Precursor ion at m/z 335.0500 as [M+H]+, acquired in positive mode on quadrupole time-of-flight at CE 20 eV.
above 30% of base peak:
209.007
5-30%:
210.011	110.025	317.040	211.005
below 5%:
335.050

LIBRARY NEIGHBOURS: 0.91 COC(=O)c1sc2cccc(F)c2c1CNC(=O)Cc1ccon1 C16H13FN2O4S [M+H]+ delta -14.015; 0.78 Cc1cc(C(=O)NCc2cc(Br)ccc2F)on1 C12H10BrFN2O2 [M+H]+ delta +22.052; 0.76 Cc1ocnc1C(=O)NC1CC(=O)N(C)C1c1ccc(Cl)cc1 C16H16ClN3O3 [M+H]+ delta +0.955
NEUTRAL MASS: 334.0424
CANDIDATE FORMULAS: C16H15O4PS (-0.4 ppm), C9H10F4N2O7 (+0.9 ppm), C15H11FN2O4S (+1.1 ppm), C8H20ClN4O2PS2 (-8.0 ppm), C13H10F4N2O2S (+8.4 ppm); 110 CHNOPSFCl formulas within 10 ppm
FORMULA: C15H11FN2O4S
RDBE: 11
SMILES: Cc1ocnc1C(=O)NCc1c(C(=O)O)sc2cccc(F)c12
